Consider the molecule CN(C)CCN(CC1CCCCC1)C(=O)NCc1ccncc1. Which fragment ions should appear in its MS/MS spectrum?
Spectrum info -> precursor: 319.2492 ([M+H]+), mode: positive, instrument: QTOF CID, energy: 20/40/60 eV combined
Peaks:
72.0814:32[C4H10N+] 92.0499:4[C6H6N+] 97.1018:5[C7H13+] 140.1438:44[C9H18N+] 178.0981:16[C9H12N3O+] 185.2017:100[C11H25N2+] 274.1918:39[C16H24N3O+] 319.2496:14[C18H31N4O+]
CCS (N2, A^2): 183.5
